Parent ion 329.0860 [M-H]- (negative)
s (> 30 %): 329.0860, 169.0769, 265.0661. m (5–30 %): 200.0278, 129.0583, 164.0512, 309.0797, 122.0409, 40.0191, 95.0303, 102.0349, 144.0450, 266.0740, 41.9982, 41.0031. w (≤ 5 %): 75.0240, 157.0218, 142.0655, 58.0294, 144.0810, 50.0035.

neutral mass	330.0935
formula	C18H16ClFN2O
fragments	200.0278 C9H8ClFNO-; 169.0769 C11H9N2-; 129.0583 C9H7N-
smiles	C(CC(=O)NCc1ccc(F)c(Cl)c1)c1ccc2[nH]ccc2c1
name	N-[(3-CHLORO-4-FLUOROPHENYL)METHYL]-3-(1H-INDOL-5-YL)PROPANAMIDE
instrument	Orbitrap ID-X, MSn scans merged into one pseudo-MS2
collision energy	stepped or merged NCE 20/40/45/60
